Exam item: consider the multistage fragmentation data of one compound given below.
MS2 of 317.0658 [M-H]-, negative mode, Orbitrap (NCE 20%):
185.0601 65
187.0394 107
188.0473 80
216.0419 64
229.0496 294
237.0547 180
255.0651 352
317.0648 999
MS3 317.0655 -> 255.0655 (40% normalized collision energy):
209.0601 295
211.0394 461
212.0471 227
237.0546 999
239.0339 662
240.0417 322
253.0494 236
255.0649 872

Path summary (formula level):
C16H13O7- -(CH2O3)-> C15H11O4-
FORMULA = C16H14O7
CLASS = Naphthopyranones
NP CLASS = Polyketides / Naphthalenes / Naphthoquinones
NAME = Nanaomycin E
SMILES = CC1OC(CC(=O)O)CC23OC12C(=O)c1c(O)cccc1C3=O
MAIN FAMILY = Streptomycetaceae
